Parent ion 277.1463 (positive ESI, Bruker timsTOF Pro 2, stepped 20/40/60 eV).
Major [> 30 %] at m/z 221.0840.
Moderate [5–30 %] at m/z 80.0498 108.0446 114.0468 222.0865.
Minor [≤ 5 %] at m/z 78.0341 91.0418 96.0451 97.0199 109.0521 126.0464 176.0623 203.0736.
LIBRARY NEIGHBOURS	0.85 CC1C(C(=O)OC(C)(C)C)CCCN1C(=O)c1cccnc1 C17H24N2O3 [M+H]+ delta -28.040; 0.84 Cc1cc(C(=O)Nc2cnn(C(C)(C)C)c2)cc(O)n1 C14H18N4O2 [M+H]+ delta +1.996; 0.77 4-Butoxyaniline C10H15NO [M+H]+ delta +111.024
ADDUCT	[M+H]+
FORMULA	C14H17FN4O
SMILES	CCC(C)Oc1cc(CNc2ncc(F)cn2)ccn1
NAME	N-{[2-(butan-2-yloxy)pyridin-4-yl]methyl}-5-fluoropyrimidin-2-amine
